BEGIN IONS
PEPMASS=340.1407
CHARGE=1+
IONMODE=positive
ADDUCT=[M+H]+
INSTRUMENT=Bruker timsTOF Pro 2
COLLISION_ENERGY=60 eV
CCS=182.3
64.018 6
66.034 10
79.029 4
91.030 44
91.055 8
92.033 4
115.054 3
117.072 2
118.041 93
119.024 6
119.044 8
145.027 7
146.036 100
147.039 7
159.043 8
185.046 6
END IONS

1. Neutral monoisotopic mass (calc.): 339.1331
2. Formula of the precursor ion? C17H18N5O3+
3. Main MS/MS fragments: 185.046 C9H5N4O+, 159.043 C10H7O2+, 146.036 C7H4N3O+, 118.041 C6H4N3+, 115.054 C9H7+, 91.055 C7H7+, 66.034 C4H4N+, 64.018 C4H2N+
4. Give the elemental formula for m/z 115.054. C9H7+
5. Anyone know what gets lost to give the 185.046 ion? C8H13NO2
6. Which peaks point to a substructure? 91.055 = benzyl/tropylium
7. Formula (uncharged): C17H17N5O3
8. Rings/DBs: 12
9. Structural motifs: amide; alcohol; benzene ring; pyrazole; pyrimidine
10. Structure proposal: NC(=O)c1cnn2c(C(=O)NCC(O)Cc3ccccc3)ccnc12
11. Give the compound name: N7-(2-hydroxy-3-phenylpropyl)pyrazolo[1,5-a]pyrimidine-3,7-dicarboxamide
